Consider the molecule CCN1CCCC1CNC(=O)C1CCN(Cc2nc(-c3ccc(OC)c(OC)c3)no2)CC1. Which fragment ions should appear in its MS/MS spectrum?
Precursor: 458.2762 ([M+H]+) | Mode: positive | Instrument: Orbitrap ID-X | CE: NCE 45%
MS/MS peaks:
Short [0-5%]: m/z 84.0803 96.0806 169.1334 223.1674 302.1494
Medium [5-30%]: m/z 110.0960 124.0751 155.1174 221.1646
Tall [30-100%]: m/z 98.0959 112.1116 126.0908 252.2070
